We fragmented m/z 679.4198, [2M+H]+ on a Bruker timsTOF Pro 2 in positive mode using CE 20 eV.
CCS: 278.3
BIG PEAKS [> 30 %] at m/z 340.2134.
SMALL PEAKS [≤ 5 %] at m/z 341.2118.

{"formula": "C19H25N5O", "precursor_ion": "C38H51N10O2+"}
